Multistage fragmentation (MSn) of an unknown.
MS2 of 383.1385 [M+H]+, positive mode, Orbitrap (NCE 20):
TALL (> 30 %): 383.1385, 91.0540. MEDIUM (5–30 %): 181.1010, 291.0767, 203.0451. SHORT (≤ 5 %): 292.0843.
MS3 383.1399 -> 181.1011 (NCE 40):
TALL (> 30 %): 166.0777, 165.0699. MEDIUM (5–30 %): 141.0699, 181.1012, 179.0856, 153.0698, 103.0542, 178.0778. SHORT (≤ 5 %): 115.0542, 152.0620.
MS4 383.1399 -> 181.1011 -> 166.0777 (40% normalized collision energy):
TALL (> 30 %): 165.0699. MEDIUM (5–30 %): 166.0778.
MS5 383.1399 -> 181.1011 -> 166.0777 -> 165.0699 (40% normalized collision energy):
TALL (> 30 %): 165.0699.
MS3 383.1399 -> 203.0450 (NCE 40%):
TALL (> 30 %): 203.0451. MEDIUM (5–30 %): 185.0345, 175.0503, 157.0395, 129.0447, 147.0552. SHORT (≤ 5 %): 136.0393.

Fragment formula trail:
C24H19N2O3+ -(C14H12)-> C10H7N2O3+
What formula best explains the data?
C24H18N2O3
Translate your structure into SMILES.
N#Cc1c[nH]c2cc(OCc3ccccc3)c(OCc3ccccc3)cc2c1=O
